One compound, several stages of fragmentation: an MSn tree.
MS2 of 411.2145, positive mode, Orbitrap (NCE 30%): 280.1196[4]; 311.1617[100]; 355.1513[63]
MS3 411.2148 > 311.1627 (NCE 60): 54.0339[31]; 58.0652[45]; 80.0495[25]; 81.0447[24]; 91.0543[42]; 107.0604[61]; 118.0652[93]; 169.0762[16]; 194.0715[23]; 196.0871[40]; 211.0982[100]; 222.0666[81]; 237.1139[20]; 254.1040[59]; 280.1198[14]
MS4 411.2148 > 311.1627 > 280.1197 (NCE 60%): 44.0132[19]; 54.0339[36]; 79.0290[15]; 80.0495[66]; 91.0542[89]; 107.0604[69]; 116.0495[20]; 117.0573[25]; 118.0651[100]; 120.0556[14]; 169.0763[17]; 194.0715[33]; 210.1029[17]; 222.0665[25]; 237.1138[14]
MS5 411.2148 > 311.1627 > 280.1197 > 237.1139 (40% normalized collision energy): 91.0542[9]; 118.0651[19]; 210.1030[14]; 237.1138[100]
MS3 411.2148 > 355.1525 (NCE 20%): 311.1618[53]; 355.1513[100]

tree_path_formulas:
C21H27N6O3+ -(C5H8O2)-> C16H19N6O+ -(CH5N)-> C15H14N5O+ -(CHNO)-> C14H13N4+
C21H27N6O3+ -(C4H8)-> C17H19N6O3+
{"adduct": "[M+H]+", "formula": "C21H26N6O3", "smiles": "c1(C(N)=O)ccc(-c2cnc3ccc(NCCN(C)C(=O)OC(C)(C)C)nn23)cc1"}
